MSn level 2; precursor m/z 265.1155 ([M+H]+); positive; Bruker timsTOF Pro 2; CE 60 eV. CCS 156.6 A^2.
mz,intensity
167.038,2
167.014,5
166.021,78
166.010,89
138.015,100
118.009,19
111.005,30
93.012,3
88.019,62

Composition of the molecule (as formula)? C14H14F2N2O. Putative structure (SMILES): C1CCC(C)(C)N1C(=O)c1c(F)cc(C#N)cc1F.
